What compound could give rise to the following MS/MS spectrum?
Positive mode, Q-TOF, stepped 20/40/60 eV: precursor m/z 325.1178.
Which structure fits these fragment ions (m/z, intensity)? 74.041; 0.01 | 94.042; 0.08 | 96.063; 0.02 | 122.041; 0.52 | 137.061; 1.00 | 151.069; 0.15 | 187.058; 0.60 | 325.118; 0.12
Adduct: [M+H]+
Precursor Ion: C13H17F4N2O3+
Formula: C13H16F4N2O3
Groups: methoxy; urea; benzene ring
Smiles: c1c(CNC(=O)N(C)CC(F)F)ccc(OC(F)F)c1OC
